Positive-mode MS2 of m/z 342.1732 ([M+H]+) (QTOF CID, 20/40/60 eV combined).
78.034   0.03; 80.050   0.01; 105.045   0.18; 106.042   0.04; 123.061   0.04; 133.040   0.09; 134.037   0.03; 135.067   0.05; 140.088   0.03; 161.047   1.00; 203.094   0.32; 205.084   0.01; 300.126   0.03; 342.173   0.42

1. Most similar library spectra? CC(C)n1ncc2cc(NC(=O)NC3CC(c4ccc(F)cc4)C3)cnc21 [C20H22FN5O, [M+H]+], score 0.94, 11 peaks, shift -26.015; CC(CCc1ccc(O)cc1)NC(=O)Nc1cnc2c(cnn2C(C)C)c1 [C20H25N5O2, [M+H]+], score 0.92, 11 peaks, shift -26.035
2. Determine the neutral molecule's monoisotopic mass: 341.1652
3. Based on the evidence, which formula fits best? C18H20FN5O
4. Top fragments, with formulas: 203.094 C10H11N4O+; 161.047 C7H5N4O+; 135.067 C6H7N4+; 123.061 C8H8F+
5. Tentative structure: CC(C)n1ncc2cc(NC(=O)NCCc3ccccc3F)cnc21
